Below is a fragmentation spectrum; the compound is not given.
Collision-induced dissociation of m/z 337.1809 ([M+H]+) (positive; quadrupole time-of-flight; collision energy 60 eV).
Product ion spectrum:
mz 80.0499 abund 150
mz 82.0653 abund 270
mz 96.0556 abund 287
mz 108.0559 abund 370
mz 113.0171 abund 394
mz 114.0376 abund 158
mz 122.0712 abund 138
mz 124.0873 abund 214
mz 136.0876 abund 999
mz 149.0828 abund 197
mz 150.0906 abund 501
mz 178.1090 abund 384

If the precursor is [M+H]+, then M = 337.1809 - 1.0073 = 336.1736 Da.
My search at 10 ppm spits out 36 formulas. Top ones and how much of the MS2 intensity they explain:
C15H24N6OS +1.2 ppm, 100%
C10H19F3N10 -3.0 ppm, 86%
C15H21FN6O2 +7.8 ppm, 86%
Unlike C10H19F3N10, C15H24N6OS can explain m/z 113.0171, namely as C4H5N2S+.
Looks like C15H24N6OS is the answer: fragments fit, +1.2 ppm, RDBE 7.
Main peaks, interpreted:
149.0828 C7H9N4+, loss of C8H16N2OS
136.0876 C7H10N3+, loss of C8H15N3OS
124.0873 C6H10N3+, loss of C9H15N3OS
113.0171 C4H5N2S+, loss of C11H20N4O
108.0559 C5H6N3+, loss of C10H19N3OS
96.0556 C4H6N3+, loss of C11H19N3OS
82.0653 C5H8N+, loss of C10H17N5OS
Candidate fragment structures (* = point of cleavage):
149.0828 *N1CCC(c2nncn2*)CC1
124.0873 *C(*)c1nncn1C(C)C
113.0171 *CCc1nsc(*)n1
108.0559 *c1nncn1C(C)C
Formula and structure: C15H24N6OS; COCCc1nsc(N2CCC(c3nncn3C(C)C)CC2)n1
